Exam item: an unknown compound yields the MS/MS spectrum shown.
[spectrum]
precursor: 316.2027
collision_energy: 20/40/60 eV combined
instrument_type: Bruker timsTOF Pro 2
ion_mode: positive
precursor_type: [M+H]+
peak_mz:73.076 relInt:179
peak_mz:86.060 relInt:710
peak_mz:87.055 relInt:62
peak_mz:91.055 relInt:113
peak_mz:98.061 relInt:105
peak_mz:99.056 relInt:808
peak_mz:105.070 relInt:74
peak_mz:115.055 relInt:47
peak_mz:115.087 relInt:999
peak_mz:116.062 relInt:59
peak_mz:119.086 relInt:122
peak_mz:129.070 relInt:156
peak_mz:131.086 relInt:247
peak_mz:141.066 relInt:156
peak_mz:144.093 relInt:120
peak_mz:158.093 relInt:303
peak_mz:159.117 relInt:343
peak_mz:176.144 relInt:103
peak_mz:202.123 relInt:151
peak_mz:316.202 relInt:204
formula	C18H25N3O2
smiles	Cc1ccc(C2(CNC(=O)N3CCNC(=O)CC3)CC2)c(C)c1
